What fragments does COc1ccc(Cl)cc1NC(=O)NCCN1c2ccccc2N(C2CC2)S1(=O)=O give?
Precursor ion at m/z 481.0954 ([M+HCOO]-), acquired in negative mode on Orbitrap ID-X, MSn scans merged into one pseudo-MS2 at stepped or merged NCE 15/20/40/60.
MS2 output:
STRONG, > 30 %: 209.039 [C9H9N2O2S-]	117.046 [C7H5N2-] | MEDIUM, 5–30 %: 130.054 [C8H6N2-]	143.061 [C9H7N2-]	435.090 [C19H20ClN4O4S-]	140.998	63.962 [O2S-]	133.041 [C7H5N2O-]	156.022 [C7H7ClNO-]	145.077 [C9H9N2-] | WEAK, ≤ 5 %: 41.014 [CHN2-]	44.998
